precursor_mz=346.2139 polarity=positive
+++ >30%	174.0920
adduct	[M+H]+
neutral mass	345.2052
formula	C19H27N3O3
smiles	CNC(=O)C1(COC)CCCN1Cc1ccc2c(c1)CCC(=O)N2C
instrument	Bruker timsTOF Pro 2
collision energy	20 eV
